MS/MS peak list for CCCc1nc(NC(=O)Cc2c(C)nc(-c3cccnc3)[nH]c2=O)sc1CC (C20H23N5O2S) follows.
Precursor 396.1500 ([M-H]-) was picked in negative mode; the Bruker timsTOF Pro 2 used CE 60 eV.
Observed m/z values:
big peaks (>30%): 198.0672 [C11H8N3O-]. mid-size peaks (5-30%): 200.0830 [C11H10N3O-],226.0630 [C12H8N3O2-]. small peaks (<5%): 140.0410 [C6H8N2S-].
